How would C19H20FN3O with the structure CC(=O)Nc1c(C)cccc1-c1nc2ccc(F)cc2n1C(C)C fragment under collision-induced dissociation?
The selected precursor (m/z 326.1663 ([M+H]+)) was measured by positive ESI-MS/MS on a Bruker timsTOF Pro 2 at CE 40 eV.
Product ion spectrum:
high: 242.1095. mid: 266.1093. low: 227.0859; 284.1565.
